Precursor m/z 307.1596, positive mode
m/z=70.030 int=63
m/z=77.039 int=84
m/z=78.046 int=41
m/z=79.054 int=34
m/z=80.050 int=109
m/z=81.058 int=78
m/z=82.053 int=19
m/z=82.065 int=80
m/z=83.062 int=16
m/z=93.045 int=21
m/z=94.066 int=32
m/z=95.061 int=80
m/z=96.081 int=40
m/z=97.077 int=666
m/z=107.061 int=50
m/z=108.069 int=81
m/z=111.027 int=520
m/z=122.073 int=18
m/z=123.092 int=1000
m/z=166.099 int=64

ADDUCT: [M+H]+
FORMULA: C15H22N4OS
SMILES: Cc1ccc(CN(C)C(=O)NC(C)c2cnn(C)c2C)s1
INSTRUMENT: Bruker timsTOF Pro 2
COLLISION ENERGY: 60 eV
CCS: 174.3
